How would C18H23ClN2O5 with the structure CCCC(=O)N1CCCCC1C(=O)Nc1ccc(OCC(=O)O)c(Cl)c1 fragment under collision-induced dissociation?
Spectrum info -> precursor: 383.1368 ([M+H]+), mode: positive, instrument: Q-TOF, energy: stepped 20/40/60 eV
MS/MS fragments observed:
84.083: 59% "C5H10N+"; 115.055: 30%; 147.058: 36%; 154.124: 100% "C9H16NO+"; 183.119: 22%
219.027: 71%; 219.037: 15%; 220.036: 25%
CCS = 192.5
